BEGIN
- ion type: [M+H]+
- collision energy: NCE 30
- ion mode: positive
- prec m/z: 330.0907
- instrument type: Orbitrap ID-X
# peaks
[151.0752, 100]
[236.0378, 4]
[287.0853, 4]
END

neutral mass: 329.0834
candidate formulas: C16H15N3O3S (0.0 ppm), C8H17ClFN7O2S (-0.8 ppm), C24H11NO (-1.9 ppm); 37 CHNOPSFCl formulas within 5 ppm
formula: C16H15N3O3S
precursor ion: C16H16N3O3S+
fragments: 151.0752 C9H11O2+
smiles: COc1cc(CSc2nc(=O)n3ccccc3n2)cc(OC)c1
